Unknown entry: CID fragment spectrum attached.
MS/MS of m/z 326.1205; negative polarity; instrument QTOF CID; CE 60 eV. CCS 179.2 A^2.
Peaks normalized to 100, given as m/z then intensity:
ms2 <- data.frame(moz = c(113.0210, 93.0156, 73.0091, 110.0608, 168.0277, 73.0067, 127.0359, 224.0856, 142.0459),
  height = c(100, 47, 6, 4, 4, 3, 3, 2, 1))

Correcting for [M-H]-, the parent compound comes out at 326.1205 + 1.0073 = 327.1278 Da.
Taking C16H19F2NO4 from the 47 candidates at 10 ppm (-1.3 ppm error, RDBE 7).
Sub-formulas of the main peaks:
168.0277 C8H4F2NO-, loss of C8H14O3
113.0210 C6H3F2-, loss of C10H15NO4
110.0608 C6H8NO-, loss of C10H10F2O3
Bond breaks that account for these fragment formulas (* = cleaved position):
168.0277 *C(=O)N(*)Cc1ccc(F)c(F)c1
113.0210 *c1ccc(F)c(F)c1
The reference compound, O=C(O)CCN(Cc1ccc(F)c(F)c1)C(=O)C1CCCOC1, has the formula C16H19F2NO4.
